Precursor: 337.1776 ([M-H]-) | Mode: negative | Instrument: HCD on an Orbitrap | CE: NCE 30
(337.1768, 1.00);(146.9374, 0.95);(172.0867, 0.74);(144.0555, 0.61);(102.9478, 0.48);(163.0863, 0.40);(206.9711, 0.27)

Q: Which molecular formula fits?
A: C18H22N6O
Q: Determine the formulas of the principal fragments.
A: 144.0555 C8H6N3-
Q: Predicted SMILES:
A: Cc1nn(C)c(C)c1CCC(=O)NCc1ccc(-n2ccnc2)nc1
